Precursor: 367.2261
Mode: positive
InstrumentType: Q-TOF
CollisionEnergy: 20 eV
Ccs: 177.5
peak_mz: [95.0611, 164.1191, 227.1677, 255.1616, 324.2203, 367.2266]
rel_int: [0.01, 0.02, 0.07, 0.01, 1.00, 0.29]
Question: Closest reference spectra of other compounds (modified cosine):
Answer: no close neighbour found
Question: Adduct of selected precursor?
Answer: [M+H]+
Question: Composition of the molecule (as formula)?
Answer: C17H27FN6O2
Question: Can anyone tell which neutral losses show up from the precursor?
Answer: CHNO (isocyanic acid) to 324.2203
Question: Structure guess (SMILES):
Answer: n1(C)ccnc1CN1CC(F)CC1CN(C)C(=O)C1CCCN1C(N)=O
